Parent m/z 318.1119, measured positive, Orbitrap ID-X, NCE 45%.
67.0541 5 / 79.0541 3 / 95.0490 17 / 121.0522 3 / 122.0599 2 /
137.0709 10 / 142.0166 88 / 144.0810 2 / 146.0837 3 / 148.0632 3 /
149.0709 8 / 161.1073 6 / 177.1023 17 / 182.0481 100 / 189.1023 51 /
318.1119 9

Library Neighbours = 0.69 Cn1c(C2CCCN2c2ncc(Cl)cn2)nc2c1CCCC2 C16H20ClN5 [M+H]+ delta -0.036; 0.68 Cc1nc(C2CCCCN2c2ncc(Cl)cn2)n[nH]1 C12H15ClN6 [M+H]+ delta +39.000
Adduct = [M+H]+
Formula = C15H16ClN5O
Smiles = O=c1ccc(C2CC2)nn1CC1CN(c2ncc(Cl)cn2)C1
